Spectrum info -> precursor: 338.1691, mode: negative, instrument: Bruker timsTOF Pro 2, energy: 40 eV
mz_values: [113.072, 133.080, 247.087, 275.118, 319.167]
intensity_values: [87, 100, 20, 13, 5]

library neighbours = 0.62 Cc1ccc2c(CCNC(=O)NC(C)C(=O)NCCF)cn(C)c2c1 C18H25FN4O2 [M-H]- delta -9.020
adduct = [M-H]-
formula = C17H23F2N3O2
fragments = 319.167 C17H22FN3O2-, 275.118 C15H16FN2O2-, 113.072 C5H9N2O-
groups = amide, urea, benzene ring, aryl fluoride
smiles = CC(NC(=O)NCC1(c2ccc(F)cc2)CCC1)C(=O)NCCF
